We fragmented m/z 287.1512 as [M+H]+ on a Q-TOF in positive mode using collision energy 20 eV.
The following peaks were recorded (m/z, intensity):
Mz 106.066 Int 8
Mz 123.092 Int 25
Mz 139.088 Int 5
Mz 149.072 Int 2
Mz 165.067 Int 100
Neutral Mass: 286.1430
Precursor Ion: C15H19N4O2+
Fragments: 165.067 C8H9N2O2+, 139.088 C7H11N2O+, 123.092 C7H11N2+, 106.066 C7H8N+
Formula: C15H18N4O2
Rdbe: 9
Groups: methoxy, urea, pyridine
Smiles: COc1ccc(C)nc1NC(=O)NC(C)c1ccccn1
